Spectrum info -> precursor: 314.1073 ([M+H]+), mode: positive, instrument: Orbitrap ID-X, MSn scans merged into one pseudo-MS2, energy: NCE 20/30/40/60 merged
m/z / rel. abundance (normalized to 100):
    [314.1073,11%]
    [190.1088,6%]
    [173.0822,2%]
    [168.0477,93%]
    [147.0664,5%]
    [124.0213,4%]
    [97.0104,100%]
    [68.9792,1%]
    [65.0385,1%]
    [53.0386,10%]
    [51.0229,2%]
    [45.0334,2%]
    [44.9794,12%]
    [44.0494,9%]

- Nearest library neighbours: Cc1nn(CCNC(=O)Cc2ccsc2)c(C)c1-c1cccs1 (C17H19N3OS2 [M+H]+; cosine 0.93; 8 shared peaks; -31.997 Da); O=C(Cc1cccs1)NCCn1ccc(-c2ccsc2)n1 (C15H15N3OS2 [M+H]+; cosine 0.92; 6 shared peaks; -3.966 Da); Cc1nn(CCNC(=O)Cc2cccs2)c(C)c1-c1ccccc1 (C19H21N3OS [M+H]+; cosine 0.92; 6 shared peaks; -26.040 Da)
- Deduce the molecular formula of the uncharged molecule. C15H15N5OS
- Elemental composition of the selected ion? C15H16N5OS+
- Candidate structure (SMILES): O=C(Cc1ccsc1)NCCn1ccc(-c2cnccn2)n1
